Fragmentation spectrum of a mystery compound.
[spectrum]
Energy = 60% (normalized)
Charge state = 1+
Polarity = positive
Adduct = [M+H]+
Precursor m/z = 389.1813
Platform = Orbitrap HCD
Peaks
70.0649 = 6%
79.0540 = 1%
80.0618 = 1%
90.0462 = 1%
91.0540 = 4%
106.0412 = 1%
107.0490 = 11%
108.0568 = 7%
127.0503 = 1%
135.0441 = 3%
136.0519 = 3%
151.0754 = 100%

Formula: C19H24N4O5. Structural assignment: c1cnc(OC)c(OC2CCN(C(=O)NCc3ccc(OC)c(OC)c3)C2)n1.
